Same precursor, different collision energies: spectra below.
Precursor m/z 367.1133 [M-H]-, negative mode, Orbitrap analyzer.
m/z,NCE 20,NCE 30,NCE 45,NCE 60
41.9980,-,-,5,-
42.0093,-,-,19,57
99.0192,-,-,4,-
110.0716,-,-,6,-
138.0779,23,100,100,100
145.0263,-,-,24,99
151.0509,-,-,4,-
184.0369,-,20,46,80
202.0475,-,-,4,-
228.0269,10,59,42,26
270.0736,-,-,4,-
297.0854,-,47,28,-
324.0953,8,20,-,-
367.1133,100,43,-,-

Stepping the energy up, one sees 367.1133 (C15H14F3N6O2-) lose its lead to 138.0779 (C5H8N5-).
Annotate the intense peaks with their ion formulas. 297.0854 C14H12F3N2O2-, 138.0779 C5H8N5-. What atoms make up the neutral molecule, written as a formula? C15H15F3N6O2. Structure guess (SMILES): O=C(NCC(=O)N1CCCC1c1nn[nH]n1)c1ccc(C(F)(F)F)cc1.
